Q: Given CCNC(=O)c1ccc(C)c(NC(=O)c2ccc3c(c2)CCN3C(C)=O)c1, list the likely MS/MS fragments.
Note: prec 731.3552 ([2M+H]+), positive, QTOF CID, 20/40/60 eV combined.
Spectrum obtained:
above 30% of base peak:
321.123,366.181
5-30%:
188.072,279.113,324.170
Ion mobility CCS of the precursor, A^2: 262.9
